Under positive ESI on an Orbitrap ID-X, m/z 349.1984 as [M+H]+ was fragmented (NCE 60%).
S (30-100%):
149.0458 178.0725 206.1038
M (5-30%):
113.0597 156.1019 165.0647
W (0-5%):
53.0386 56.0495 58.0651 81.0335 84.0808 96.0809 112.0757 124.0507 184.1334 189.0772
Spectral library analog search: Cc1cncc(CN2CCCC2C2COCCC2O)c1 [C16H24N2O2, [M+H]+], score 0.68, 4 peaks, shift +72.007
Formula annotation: C16H24N6O3
Interpreted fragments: 206.1038 C9H12N5O+; 189.0772 C9H9N4O+; 184.1334 C10H18NO2+; 178.0725 C7H8N5O+; 165.0647 C6H7N5O+; 156.1019 C8H14NO2+; 149.0458 C6H5N4O+; 113.0597 C6H9O2+
List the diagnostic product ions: 84.0808 = tetrahydropyridinium (piperidine type)
functional_groups: ester, methoxy, tertiary amine, piperidine, pyrazole, pyrimidine
Candidate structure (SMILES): C1(C(=O)OC)CCN(CCCNc2nc3c(cnn3C)c(=O)[nH]2)CC1
